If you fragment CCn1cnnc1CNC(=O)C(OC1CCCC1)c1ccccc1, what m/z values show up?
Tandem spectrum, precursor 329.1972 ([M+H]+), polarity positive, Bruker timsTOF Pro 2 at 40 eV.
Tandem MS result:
70.0400:6 "C2H4N3+"
79.0544:17 "C6H7+"
82.0403:8 "C3H4N3+"
91.0545:41 "C7H7+"
97.0512:5 "C3H5N4+"
98.0716:46 "C4H8N3+"
106.0658:4 "C7H8N+"
107.0495:27 "C7H7O+"
110.0719:100 "C5H8N3+"
118.0658:73 "C8H8N+"
125.0829:6 "C5H9N4+"
127.0983:40 "C5H11N4+"
134.0600:4 "C8H8NO+"
146.0608:10 "C9H8NO+"
158.0719:7
186.1035:20
187.1004:28 "C10H11N4+"
215.0933:10 "C11H11N4O+"
215.1300:59 "C12H15N4+"
243.1248:75 "C13H15N4O+"
Collision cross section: 184.3
